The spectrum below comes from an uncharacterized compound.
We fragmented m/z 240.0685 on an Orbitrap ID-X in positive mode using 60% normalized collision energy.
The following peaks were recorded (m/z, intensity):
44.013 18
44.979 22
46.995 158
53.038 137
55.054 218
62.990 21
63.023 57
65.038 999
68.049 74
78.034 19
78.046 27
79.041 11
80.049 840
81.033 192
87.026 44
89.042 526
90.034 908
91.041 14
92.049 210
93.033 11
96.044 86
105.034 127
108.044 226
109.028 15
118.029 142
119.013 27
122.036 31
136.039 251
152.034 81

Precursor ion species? [M+H]+. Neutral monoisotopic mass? 239.0616. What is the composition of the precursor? C11H14NO3S+. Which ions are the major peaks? 122.036 C7H6O2+; 105.034 C7H5O+; 55.054 C4H7+; 53.038 C4H5+. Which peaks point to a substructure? 105.034 = benzoyl. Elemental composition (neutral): C11H13NO3S. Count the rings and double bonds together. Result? 6. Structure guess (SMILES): O=C(O)c1cccc(N=S2(=O)CCCC2)c1.
